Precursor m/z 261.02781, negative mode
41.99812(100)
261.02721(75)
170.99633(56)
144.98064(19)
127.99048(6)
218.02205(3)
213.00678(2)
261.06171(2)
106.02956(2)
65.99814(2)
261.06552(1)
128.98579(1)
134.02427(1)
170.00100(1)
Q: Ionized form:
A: [M-H]-
Q: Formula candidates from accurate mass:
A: C7H7FN4O6 (+0.5 ppm), C6H13F2N2O3PS (-0.6 ppm), C9H11ClN2O5 (-2.1 ppm), C9H12FN2O2PS (+3.7 ppm), C8H3FN8O2 (-4.6 ppm); 21 CHNOPSFCl formulas within 5 ppm
Q: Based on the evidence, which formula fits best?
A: C9H11ClN2O5
Q: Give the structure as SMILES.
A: O=c1[nH]c(=O)n(C2CC(O)C(CO)O2)cc1Cl
Q: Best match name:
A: 5-Chloro-2'-deoxyuridine
Q: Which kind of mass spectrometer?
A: Orbitrap ID-X
Q: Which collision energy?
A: merged NCE 20/30/60
